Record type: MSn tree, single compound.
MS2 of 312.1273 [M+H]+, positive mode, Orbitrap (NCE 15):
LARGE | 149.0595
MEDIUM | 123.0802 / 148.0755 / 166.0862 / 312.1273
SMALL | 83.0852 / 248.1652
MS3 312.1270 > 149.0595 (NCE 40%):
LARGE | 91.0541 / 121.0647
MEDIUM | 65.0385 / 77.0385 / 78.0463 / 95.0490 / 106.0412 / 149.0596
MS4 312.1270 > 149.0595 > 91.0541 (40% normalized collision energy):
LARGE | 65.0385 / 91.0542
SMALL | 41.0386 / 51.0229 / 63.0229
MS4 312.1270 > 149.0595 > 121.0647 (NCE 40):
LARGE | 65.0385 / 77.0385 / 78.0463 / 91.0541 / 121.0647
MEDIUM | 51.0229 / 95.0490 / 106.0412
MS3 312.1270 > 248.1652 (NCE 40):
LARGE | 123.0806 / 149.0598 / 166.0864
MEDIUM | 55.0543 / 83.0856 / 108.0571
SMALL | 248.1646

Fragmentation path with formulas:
C15H22NO4S+ -(C6H13NO2S)-> C9H9O2+ -(C2H2O2)-> C7H7+
C15H22NO4S+ -(C6H13NO2S)-> C9H9O2+ -(CO)-> C8H9O+
Q: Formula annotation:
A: C15H21NO4S
Q: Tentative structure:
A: COc1ccc(C(=O)NS(=O)(=O)C2CCCCC2)c(C)c1
